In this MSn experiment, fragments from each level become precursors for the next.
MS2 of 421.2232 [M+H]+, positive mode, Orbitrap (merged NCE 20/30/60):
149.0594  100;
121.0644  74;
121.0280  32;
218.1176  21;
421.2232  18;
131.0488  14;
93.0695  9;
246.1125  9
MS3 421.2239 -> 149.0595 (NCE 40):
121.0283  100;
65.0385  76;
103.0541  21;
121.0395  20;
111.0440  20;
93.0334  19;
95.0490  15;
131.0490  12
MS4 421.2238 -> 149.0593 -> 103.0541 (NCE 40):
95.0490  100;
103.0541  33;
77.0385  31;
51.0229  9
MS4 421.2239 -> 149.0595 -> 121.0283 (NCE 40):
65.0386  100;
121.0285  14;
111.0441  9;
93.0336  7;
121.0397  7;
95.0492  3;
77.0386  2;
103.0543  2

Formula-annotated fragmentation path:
C24H29N4O3+ -(C15H20N4O)-> C9H9O2+ -(CH2O2)-> C8H7+
C24H29N4O3+ -(C15H20N4O)-> C9H9O2+ -(C2H4)-> C7H5O2+
1. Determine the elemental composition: C24H28N4O3
2. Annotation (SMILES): CCOc1ccccc1C(=O)N1CCCC1C(=O)NCc1nc2ccccc2n1CC
